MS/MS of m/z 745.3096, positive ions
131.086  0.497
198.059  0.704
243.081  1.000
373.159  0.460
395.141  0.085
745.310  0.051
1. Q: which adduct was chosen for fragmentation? [2M+H]+
2. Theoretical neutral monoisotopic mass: 372.1508
3. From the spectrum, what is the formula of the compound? C20H24N2O3S
4. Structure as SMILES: Cc1ccc(S(C)(=O)=O)cc1NCC(=O)NC1CCCc2ccccc21
5. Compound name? 2-[(5-methanesulfonyl-2-methylphenyl)amino]-N-(1,2,3,4-tetrahydronaphthalen-1-yl)acetamide
6. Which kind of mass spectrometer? Bruker timsTOF Pro 2
7. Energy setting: 20/40/60 eV combined
8. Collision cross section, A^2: 262.8
